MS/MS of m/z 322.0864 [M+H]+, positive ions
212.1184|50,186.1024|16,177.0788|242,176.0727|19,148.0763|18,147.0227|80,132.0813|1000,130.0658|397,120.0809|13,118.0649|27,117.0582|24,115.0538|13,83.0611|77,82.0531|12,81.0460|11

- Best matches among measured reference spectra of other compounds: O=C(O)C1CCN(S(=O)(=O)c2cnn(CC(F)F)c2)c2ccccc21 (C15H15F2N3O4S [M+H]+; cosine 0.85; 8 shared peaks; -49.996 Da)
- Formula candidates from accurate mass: C14H15N3O4S (+2.5 ppm), C12H20NO5PS (-2.7 ppm), C9H16ClN7O2S (+5.1 ppm), C9H21FNO6PS (-6.2 ppm), C11H19N3O4S2 (-8.0 ppm); 72 CHNOPSFCl formulas within 10 ppm
- Formula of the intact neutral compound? C14H15N3O4S
- What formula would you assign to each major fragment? 177.0788 C10H11NO2+; 132.0813 C9H10N+; 130.0658 C9H8N+; 83.0611 C4H7N2+
- Propose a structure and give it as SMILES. Cn1nccc1S(=O)(=O)N1CCC(C(=O)O)c2ccccc21
- Which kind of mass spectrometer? Bruker timsTOF Pro 2
- Energy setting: 40 eV
